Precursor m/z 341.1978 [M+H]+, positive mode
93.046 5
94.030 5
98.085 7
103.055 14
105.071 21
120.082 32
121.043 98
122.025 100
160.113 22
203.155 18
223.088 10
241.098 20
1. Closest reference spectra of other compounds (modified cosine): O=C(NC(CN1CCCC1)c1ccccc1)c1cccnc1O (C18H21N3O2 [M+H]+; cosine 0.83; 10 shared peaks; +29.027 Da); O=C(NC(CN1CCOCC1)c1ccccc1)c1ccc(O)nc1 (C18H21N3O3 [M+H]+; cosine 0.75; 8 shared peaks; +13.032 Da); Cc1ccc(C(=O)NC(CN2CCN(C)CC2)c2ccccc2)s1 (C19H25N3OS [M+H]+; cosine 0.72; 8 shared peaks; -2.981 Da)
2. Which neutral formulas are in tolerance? C16H33FO2S2 (-0.2 ppm), C10H26FN8O2P (+1.4 ppm), C19H24N4O2 (+1.8 ppm); 37 CHNOPSFCl formulas within 10 ppm
3. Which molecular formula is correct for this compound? C19H24N4O2
4. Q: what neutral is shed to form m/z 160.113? C8H11N3O2
5. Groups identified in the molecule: amide; tertiary amine; benzene ring; pyridine; piperazine
6. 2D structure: CN1CCN(CC(NC(=O)c2cccnc2O)c2ccccc2)CC1
7. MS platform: Bruker timsTOF Pro 2
8. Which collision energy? 40 eV
9. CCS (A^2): 183.7
